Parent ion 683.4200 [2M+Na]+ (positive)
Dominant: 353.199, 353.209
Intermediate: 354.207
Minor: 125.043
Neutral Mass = 330.2168
Formula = C17H26N6O
Smiles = Cc1nn(C)c(C)c1CC(=O)NC(C)c1nnc2n1CCCCC2
Name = N-(1-{5H,6H,7H,8H,9H-[1,2,4]triazolo[4,3-a]azepin-3-yl}ethyl)-2-(1,3,5-trimethyl-1H-pyrazol-4-yl)acetamide
Instrument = Bruker timsTOF Pro 2
Collision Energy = 40 eV
Ccs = 257.4
